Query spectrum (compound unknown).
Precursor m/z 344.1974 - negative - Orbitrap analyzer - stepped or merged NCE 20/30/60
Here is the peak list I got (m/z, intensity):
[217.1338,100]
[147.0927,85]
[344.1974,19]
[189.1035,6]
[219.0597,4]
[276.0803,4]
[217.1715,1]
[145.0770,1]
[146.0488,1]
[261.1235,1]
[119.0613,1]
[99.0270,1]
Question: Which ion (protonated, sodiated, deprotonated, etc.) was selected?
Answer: [M-H]-
Question: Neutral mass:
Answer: 345.2052
Question: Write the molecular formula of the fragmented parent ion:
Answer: C19H26N3O3-
Question: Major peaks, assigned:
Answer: 217.1338 C13H17N2O-, 189.1035 C11H13N2O-, 147.0927 C9H11N2-
Question: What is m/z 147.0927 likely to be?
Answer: C9H11N2-
Question: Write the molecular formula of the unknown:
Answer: C19H27N3O3
Question: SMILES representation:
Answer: CC(C)C(=O)N1CCCc2ccc(NC(=O)NCC3CCCO3)cc21
